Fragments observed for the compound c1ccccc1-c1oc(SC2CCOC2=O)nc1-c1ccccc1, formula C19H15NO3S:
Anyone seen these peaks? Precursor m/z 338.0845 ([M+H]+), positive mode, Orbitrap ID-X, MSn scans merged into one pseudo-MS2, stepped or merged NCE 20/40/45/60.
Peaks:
# HIGH
338.0844 [C19H16NO3S+]; 253.0555 [C15H11NOS+]; 248.1069
# MID
225.0607 [C14H11NS+]; 194.0729; 147.0138 [C8H5NS+]; 146.0059 [C8H4NS+]; 122.0184; 121.0106; 105.0335; 104.0494; 55.0178 [C3H3O+]
